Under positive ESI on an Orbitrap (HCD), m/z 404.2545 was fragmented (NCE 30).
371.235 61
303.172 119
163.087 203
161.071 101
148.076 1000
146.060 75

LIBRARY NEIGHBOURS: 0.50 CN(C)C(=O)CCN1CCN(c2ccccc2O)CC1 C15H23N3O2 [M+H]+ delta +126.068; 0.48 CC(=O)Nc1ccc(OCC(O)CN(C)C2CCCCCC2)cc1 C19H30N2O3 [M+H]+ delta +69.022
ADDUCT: [M+H]+
NEUTRAL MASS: 403.2471
FORMULA: C22H33N3O4
RDBE: 8
NAME: HDAC-IN-3
SMILES: O=C(CCc1ccc(CNC(C(=O)OC2CCCC2)C2CCCCC2)cn1)NO
